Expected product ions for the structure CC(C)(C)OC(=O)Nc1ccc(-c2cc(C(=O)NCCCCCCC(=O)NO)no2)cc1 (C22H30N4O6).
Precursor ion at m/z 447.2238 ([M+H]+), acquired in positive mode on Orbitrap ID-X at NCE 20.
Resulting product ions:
strong (>30%): 110.0964 128.1070 129.0910 172.0969 187.1079 230.0563 358.1397 391.1612
